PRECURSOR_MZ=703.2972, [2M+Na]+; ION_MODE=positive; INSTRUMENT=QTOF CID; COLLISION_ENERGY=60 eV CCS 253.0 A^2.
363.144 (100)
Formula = C18H20N4O3
